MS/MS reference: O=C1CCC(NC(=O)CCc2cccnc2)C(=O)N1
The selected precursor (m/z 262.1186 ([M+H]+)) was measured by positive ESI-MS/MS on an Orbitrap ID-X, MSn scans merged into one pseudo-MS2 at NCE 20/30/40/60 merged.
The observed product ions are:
51.0229 (32) <C4H3+>
93.0572 (15) <C6H7N+>
95.0490 (21) <C6H7O+>
96.0442 (24) <C5H6NO+>
106.0650 (100) <C7H8N+>
134.0599 (68) <C8H8NO+>
151.0865 (27) <C8H11N2O+>
262.1186 (69) <C13H16N3O3+>
